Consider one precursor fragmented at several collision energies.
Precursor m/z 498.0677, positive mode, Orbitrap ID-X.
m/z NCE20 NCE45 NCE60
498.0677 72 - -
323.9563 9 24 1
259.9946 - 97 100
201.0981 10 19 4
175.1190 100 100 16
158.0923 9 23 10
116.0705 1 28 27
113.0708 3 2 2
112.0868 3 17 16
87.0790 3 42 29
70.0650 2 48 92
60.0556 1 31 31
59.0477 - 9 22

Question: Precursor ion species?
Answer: [M+H]+
Question: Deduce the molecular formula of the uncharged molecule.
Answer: C17H19N7O5S3
Question: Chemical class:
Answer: Carboxylic acids and derivatives / Amino acids, peptides, and analogues
Question: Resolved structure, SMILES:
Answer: NC(N)=NCCCC(NC(=O)c1sccc1NS(=O)(=O)c1cccc2nsnc12)C(=O)O
